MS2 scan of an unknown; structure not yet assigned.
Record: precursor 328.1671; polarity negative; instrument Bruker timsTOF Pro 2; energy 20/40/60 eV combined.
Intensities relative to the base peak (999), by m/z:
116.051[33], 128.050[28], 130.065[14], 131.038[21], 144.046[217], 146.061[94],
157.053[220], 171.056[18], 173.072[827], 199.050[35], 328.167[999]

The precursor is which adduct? [M-H]-. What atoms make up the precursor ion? C18H22N3O3-. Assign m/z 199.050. C11H7N2O2-. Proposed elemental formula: C18H23N3O3. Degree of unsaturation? 9. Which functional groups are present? urea; benzene ring; pyridine. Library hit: 3-[2-(oxan-2-yl)ethyl]-1-[(2-oxo-1,2-dihydroquinolin-4-yl)methyl]urea. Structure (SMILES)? O=C(NCCC1CCCCO1)NCc1cc(=O)[nH]c2ccccc12.
